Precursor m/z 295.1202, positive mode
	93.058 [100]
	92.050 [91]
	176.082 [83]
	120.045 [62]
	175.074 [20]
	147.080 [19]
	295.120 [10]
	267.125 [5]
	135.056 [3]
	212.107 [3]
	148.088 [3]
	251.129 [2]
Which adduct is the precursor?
[M+H]+
What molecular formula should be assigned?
C16H14N4O2
How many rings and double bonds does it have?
12
What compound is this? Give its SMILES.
c1(-c2ncn(C)n2)ccc(OC(=O)c2cccnc2C)cc1
What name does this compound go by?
4-(1-methyl-1H-1,2,4-triazol-3-yl)phenyl 2-methylpyridine-3-carboxylate
Instrument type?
Bruker timsTOF Pro 2
Collision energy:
40 eV
